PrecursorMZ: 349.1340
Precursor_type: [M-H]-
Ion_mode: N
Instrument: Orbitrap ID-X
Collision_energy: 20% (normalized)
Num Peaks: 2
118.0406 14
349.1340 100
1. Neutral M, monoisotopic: 350.1413
2. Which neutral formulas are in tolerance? C16H22N4O3S (0.0 ppm), C11H25F2N2O6P (-1.6 ppm), C10H23N8O2PS (+3.0 ppm), C11H22F4N4O2S (+3.8 ppm); 34 CHNOPSFCl formulas within 5 ppm
3. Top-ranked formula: C16H22N4O3S
4. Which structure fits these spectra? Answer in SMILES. CC1(C)CCCCC1CC(=O)NS(=O)(=O)c1ccc2n[nH]nc2c1
